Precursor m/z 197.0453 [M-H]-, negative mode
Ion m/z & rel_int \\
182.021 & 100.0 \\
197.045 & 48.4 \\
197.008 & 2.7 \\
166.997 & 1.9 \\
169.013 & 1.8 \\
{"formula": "C9H10O5", "np_class": "Shikimates and Phenylpropanoids / Phenolic acids (C6-C1)", "smiles": "COC(=O)c1cc(O)c(O)c(OC)c1", "name": "m3OMG", "instrument": "Orbitrap ID-X", "collision_energy": "NCE 20"}
